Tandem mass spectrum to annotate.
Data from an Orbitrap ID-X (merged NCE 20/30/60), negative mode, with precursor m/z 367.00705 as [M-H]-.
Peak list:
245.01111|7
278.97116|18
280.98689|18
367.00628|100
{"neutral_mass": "368.0153", "formula": "C16H14Cl2N2O2S", "name": "N-(2,3-dichlorophenyl)-6-(thiolan-3-yloxy)pyridine-3-carboxamide", "smiles": "O=C(Nc1cccc(Cl)c1Cl)c1ccc(OC2CCSC2)nc1"}
